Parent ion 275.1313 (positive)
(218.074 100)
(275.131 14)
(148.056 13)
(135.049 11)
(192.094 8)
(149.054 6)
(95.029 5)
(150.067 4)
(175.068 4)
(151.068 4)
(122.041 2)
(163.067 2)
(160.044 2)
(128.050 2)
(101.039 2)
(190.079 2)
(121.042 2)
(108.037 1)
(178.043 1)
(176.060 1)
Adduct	[M+H]+
Candidate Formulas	C14H15FN4O (+3.8 ppm), C14H18N4S (-4.4 ppm), C9H15F5N4 (+8.5 ppm); 20 CHNOPSFCl formulas within 10 ppm
Formula	C14H15FN4O
Smiles	Cc1cc(NC(=O)NC2CC2)nn1-c1cccc(F)c1
Instrument	Bruker timsTOF Pro 2
Collision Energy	20/40/60 eV combined
Ccs	164.7
